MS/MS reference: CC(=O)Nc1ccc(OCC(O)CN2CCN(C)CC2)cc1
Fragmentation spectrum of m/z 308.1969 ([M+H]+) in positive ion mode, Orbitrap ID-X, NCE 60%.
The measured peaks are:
Product m/z	norm. int.
42.034	7
56.050	11
58.065	33
70.065	100
71.073	7
72.081	6
82.065	7
84.081	9
94.065	7
96.081	4
97.076	8
98.084	21
100.076	5
113.108	36
114.092	14
120.081	6
122.060	7
139.123	5
141.139	7
148.076	9
